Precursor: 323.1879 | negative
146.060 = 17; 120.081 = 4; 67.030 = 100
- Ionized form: [M-H]-
- Which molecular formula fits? C19H24N4O
- Main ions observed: 120.081 C8H10N-; 67.030 C3H3N2-
- Predicted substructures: urea, benzene ring, piperidine, pyrrolidine, pyrazole
- Assigned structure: Cc1ccc(NC(=O)N2C3CCC2CC(n2cccn2)C3)cc1C
- Instrument: Orbitrap ID-X
- Energy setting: 45% (normalized)
